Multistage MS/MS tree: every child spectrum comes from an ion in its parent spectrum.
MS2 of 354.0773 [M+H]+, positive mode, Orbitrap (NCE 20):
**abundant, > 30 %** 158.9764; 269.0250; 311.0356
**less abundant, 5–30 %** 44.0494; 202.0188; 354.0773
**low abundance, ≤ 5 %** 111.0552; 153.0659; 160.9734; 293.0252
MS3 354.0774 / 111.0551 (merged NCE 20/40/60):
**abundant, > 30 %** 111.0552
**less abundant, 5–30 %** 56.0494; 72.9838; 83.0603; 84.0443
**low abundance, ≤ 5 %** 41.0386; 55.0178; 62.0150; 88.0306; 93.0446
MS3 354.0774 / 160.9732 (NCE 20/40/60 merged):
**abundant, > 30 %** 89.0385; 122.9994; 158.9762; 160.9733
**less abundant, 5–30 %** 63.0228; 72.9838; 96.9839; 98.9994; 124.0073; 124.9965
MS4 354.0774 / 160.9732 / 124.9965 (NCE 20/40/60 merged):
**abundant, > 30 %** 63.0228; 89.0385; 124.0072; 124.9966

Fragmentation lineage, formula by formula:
C16H18Cl2N3O2+, minus C11H11Cl2NO gives C5H7N2O+
Formula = C16H17Cl2N3O2
Smiles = C(C)(N)CC(=O)Nc1ccc(=O)n(Cc2ccc(Cl)c(Cl)c2)c1
Name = 3-amino-N-{1-[(3,4-dichlorophenyl)methyl]-6-oxo-1,6-dihydropyridin-3-yl}butanamide
